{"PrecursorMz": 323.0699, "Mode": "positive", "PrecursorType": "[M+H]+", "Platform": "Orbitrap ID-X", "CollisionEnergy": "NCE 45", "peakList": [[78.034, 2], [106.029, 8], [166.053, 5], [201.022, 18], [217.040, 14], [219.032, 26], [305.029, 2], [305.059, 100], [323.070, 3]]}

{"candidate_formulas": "C17H11ClN4O (+1.5 ppm), C16H11N4O2P (+2.1 ppm), C15H10N6OS (-3.3 ppm), C9H15ClF4N4S (-4.9 ppm); 51 CHNOPSFCl formulas within 5 ppm", "formula": "C17H11ClN4O", "precursor_ion": "C17H12ClN4O+", "fragments": "305.059 C17H10ClN4+, 201.022 C11H6ClN2+, 106.029 C6H4NO+", "neutral_losses": "H2O (water) to 305.059", "smiles": "O=C(Nc1cc(Cl)cc2c1[nH]c1cnccc12)c1cccnc1"}
